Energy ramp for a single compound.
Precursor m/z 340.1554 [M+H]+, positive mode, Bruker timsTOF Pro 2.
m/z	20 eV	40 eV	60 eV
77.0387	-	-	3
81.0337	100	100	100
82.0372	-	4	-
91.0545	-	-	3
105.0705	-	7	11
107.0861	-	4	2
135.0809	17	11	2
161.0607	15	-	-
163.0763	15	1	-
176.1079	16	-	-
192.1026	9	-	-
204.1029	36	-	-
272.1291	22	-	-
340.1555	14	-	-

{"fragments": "272.1291 C16H18NO3+; 204.1029 C12H14NO2+; 176.1079 C11H14NO+; 163.0763 C10H11O2+; 161.0607 C10H9O2+; 135.0809 C9H11O+; 105.0705 C8H9+; 81.0337 C5H5O+", "formula": "C20H21NO4", "smiles": "Cc1ccc(OCC(=O)N(Cc2ccco2)Cc2ccco2)cc1C"}
